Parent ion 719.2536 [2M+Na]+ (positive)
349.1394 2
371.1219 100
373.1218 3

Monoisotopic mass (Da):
348.1319
Molecular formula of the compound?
C15H22F2N2O3S
MS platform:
Bruker timsTOF Pro 2
Energy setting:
20 eV
Collision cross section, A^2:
247.4
